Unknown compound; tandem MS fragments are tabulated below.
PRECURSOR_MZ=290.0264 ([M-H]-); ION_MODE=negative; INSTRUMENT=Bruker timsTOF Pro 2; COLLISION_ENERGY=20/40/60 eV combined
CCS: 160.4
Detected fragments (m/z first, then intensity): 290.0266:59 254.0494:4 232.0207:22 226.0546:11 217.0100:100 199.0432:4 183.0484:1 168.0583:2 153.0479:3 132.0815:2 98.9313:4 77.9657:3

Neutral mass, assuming [M-H]-: 290.0264 + 1.0073 = 291.0337 Da.
Neutral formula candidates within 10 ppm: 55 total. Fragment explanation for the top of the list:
C9H8ClF2N5O2 +0.7 ppm, 91%
C8H8F2N5O3P +1.4 ppm, 92%
C11H14ClNO4S +1.6 ppm, 98%
C10H14NO5PS +2.2 ppm, 94%
C6H15Cl2N5O2S +4.6 ppm, 85%
Discriminating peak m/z 254.0494: C11H14ClNO4S explains as C11H12NO4S-; C10H14NO5PS has no candidate.
Note: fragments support C11H14ClNO4S best. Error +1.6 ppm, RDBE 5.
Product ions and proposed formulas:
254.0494 C11H12NO4S-, loss of hydrogen chloride (ClH)
232.0207 C9H11ClNO2S-, loss of C2H2O2
226.0546 C10H12NO3S-, loss of CHClO
217.0100 C9H10ClO2S-, loss of C2H3NO2
For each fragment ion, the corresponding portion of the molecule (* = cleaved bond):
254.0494 *c1ccc(CCC)cc1S(=O)(=O)NCC(=O)O
232.0207 *NS(=O)(=O)c1cc(CCC)ccc1Cl
217.0100 *S(=O)(=O)c1cc(CCC)ccc1Cl
Best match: O=S(=O)(NCC(=O)O)c1cc(CCC)ccc1Cl [C11H14ClNO4S]
